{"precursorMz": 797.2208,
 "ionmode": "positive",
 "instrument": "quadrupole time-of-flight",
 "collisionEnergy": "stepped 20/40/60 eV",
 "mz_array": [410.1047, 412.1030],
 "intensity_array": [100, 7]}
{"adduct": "[2M+Na]+", "formula": "C20H19ClFN3O2", "rdbe": "12"}
